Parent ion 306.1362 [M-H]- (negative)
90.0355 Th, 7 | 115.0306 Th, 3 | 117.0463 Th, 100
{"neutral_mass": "307.1433", "formula": "C17H17N5O", "smiles": "n1ccc(C)nc1C(NC(=O)Nc1ccc(C#N)cc1)C1CC1", "instrument": "Bruker timsTOF Pro 2", "collision_energy": "60 eV", "ccs": "183.6"}
